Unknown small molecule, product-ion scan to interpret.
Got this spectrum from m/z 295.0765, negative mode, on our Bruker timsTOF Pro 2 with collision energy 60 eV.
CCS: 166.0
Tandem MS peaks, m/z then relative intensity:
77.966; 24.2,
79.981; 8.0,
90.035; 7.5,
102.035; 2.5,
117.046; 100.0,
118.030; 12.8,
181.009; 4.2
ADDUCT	[M-H]-
FORMULA	C13H16N2O4S
NAME	2-[(3-cyanobenzenesulfonamido)methyl]-2-methylbutanoic acid
SMILES	C(C)(CC)(CNS(=O)(=O)c1cccc(C#N)c1)C(=O)O
